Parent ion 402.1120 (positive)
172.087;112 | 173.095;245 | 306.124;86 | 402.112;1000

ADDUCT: [M+H]+
FORMULA: C19H19N3O5S
PRECURSOR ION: C19H20N3O5S+
FRAGMENTS: 172.087 C10H10N3+
SMILES: COC(=O)c1ccc(S(=O)(=O)Nc2cc(C)nn2-c2ccccc2)cc1OC
INSTRUMENT: Orbitrap ID-X
COLLISION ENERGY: 20% (normalized)
